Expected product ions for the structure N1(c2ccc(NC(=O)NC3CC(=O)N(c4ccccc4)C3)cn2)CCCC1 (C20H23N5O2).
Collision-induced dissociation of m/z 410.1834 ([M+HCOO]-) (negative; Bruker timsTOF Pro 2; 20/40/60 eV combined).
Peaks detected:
peak,mass,Int.,Ion
1,107.049,7,
2,133.064,33,C9H9O-
3,158.061,72,C10H8NO-
4,162.104,100,C9H12N3-
5,205.110,67,C10H13N4O-
6,364.177,97,C20H22N5O2-
CCS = 212.9
